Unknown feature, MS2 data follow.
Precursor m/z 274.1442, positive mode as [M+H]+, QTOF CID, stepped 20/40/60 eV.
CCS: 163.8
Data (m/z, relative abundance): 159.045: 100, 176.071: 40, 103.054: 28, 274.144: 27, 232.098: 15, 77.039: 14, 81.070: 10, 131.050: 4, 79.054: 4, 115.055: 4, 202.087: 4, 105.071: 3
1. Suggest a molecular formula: C16H19NO3
2. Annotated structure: Cc1c(C(=O)NC2CCOC(C)C2)oc2ccccc12
